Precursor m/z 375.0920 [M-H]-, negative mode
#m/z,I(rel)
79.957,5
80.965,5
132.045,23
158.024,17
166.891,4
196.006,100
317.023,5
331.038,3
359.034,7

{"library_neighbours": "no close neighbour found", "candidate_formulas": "C12H12N10O5 (+0.2 ppm), C10H20ClF2N6O3P (+0.4 ppm), C19H18ClFN2O3 (+0.7 ppm), C10H22FN4O6PS (+2.9 ppm), C19H20O6S (+3.2 ppm); 71 CHNOPSFCl formulas within 5 ppm", "formula": "C19H18ClFN2O3", "instrument": "Orbitrap ID-X", "collision_energy": "NCE 60"}
